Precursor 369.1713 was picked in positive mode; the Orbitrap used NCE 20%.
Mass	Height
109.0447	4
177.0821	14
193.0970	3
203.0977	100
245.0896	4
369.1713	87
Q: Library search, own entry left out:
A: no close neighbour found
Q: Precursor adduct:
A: [M+H]+
Q: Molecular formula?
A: C20H21FN4O2
Q: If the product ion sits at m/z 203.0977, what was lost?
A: C8H10N2O2
Q: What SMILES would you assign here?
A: Cc1c(C(C)NC(=O)c2onc3c2CCCC3)cnn1-c1ccc(F)cc1
